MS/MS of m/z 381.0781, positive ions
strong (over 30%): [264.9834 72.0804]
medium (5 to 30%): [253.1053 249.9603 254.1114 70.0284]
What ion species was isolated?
[M+H]+
What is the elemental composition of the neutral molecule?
C16H17ClN4O3S
Interpreted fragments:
264.9834 C11H6ClN2O2S+, 72.0804 C4H10N+, 70.0284 C3H4NO+
Groups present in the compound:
amide, methoxy, tertiary amine, benzene ring, thiazole, aryl chloride
Q: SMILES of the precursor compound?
c1cc(OC)c2nc(N(CCN(C)C)C(=O)c3ccno3)sc2c1Cl
Which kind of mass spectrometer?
Orbitrap ID-X
Collision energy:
NCE 60
